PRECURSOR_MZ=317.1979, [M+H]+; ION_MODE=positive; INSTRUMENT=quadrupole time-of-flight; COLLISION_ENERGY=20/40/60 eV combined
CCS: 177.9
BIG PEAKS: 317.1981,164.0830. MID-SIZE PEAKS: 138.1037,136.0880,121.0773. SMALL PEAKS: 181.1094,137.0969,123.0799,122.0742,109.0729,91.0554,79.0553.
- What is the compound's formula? C17H24N4O2
- Elucidated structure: CN(C)c1ccc(NC(=O)NC2C3CCOC3C23CCC3)nc1
